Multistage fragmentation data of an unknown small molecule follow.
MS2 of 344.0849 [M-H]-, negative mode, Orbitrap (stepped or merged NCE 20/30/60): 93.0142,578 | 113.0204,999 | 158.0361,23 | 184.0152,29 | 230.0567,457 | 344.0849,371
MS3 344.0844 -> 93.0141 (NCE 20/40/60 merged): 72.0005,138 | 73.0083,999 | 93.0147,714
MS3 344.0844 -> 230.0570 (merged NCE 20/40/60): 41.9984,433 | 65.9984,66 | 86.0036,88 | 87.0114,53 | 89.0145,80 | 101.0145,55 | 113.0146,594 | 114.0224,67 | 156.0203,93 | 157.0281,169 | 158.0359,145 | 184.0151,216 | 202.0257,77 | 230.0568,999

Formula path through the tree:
C17H12F2N3O3- -(C11H10FN3O3)-> C6H2F-
C17H12F2N3O3- -(C6H4F2)-> C11H8N3O3-
FORMULA	C17H13F2N3O3
NAME	ethyl 5-(2,6-difluorobenzamido)pyrazolo[1,5-a]pyridine-3-carboxylate
SMILES	CCOC(=O)c1cnn2ccc(NC(=O)c3c(F)cccc3F)cc12
